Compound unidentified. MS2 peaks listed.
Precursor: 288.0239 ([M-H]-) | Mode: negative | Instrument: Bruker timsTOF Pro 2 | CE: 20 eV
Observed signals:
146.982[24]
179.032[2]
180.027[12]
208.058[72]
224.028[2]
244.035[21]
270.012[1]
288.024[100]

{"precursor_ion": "C12H9ClF2NO3-", "fragments": "244.035 C11H9ClF2NO-; 208.058 C11H8F2NO-; 180.027 C9H4F2NO-; 146.982 C6H2ClF2-", "formula": "C12H10ClF2NO3", "rdbe": "7", "smiles": "O=C(O)C1CCCN1C(=O)c1cc(F)c(F)cc1Cl"}
